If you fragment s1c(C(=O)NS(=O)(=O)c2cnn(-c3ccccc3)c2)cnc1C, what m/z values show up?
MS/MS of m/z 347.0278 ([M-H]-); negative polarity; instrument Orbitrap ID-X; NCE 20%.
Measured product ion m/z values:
+++ (>30%) at m/z 347.027.
++ (5-30%) at m/z 248.013.
